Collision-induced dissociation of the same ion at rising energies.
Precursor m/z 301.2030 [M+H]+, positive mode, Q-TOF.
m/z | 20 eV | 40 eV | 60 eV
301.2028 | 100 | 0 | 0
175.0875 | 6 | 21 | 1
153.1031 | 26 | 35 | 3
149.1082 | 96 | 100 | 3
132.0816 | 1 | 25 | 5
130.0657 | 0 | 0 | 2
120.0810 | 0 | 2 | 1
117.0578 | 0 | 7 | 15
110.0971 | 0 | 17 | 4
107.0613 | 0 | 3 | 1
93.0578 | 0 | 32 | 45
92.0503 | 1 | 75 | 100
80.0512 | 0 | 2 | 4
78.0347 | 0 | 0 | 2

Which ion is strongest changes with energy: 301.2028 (C17H25N4O+) at the low end, 92.0503 (C6H6N+) at the high end.
{"fragments": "175.0875 C10H11N2O+; 153.1031 C8H13N2O+; 149.1082 C9H13N2+; 132.0816 C9H10N+; 117.0578 C8H7N+; 110.0971 C7H12N+; 93.0578 C6H7N+; 92.0503 C6H6N+", "formula": "C17H24N4O", "smiles": "O=C(NC1CC12CCNCC2)N(Cc1ccccn1)C1CC1"}
